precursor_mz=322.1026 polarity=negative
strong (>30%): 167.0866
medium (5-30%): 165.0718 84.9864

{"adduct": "[M-H]-", "candidate_formulas": "C18H17N3OS (+2.0 ppm), C17H22ClNOS (-3.7 ppm), C11H19F5NO2P (+7.8 ppm), C11H22N3O4PS (+9.3 ppm); 54 CHNOPSFCl formulas within 10 ppm", "formula": "C18H17N3OS", "precursor_ion": "C18H16N3OS-", "fragments": "167.0866 C13H11-; 165.0718 C13H9-; 84.9864 C2HN2S-", "groups": "amide; benzene ring", "smiles": "CC(NC(=O)c1cnns1)C(c1ccccc1)c1ccccc1", "instrument": "Bruker timsTOF Pro 2", "collision_energy": "40 eV", "ccs": "177.6"}
